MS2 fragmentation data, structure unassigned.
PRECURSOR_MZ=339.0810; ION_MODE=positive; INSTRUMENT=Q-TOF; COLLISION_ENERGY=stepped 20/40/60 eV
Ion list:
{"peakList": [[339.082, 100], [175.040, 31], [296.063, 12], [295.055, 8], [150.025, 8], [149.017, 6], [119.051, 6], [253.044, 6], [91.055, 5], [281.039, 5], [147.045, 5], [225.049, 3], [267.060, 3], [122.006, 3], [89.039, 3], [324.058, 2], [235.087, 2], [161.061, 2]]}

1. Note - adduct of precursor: [M+H]+
2. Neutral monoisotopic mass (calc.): 338.0725
3. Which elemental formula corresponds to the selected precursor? C18H15N2O3S+
4. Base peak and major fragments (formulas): 296.063 C16H12N2O2S+, 295.055 C16H11N2O2S+, 119.051 C8H7O+
5. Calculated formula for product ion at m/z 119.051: C8H7O+
6. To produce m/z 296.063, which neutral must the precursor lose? C2H3O
7. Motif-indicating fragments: 91.055 = benzyl/tropylium
8. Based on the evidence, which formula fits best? C18H14N2O3S
9. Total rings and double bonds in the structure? 13
10. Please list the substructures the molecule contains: methoxy; benzene ring; imidazole; thiazole
11. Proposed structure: COc1cccc(C=c2sc3nc4ccccc4n3c2=O)c1OC
